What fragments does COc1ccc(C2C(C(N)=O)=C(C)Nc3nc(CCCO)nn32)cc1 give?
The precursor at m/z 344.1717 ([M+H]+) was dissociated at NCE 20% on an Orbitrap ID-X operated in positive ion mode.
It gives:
```text
143.0930(4) (C5H11N4O+)
185.0601(8) (C12H9O2+)
202.0867(7) (C12H12NO2+)
209.1037(3) (C9H13N4O2+)
236.1146(15) (C10H14N5O2+)
309.1352(3) (C17H17N4O2+)
327.1456(100) (C17H19N4O3+)
344.1720(47) (C17H22N5O3+)
```
